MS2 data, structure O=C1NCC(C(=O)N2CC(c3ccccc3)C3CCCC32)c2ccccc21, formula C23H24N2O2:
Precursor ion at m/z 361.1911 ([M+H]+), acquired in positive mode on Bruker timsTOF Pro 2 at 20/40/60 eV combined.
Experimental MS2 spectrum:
over 30%: 332.1651 [C22H22NO2+]
5 to 30%: 89.0387 [C7H5+], 91.0545 [C7H7+], 116.0502 [C8H6N+], 117.0337 [C8H5O+], 128.0579 [C5H8N2O2+], 129.0704 [C10H9+], 143.0860 [C11H11+], 145.0289 [C9H5O2+], 146.0608 [C9H8NO+], 162.0557 [C9H8NO2+], 171.1174 [C13H15+], 174.0556 [C10H8NO2+], 264.1021 [C17H14NO2+], 361.1914 [C23H25N2O2+]
CCS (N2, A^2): 184.9
